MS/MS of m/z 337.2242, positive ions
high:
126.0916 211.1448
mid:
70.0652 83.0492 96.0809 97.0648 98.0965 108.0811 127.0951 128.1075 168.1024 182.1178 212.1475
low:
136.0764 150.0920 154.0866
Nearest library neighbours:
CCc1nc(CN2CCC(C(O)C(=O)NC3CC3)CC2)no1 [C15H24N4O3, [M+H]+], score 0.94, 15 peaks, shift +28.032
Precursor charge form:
[M+H]+
Give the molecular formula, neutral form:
C17H28N4O3
Major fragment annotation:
211.1448 C11H19N2O2+; 168.1024 C9H14NO2+; 126.0916 C7H12NO+; 108.0811 C7H10N+; 98.0965 C6H12N+
SMILES:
CCCCc1nc(CN2CCC(C(O)C(=O)NC3CC3)CC2)no1
MS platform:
Bruker timsTOF Pro 2
CE:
40 eV
Collision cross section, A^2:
185.9
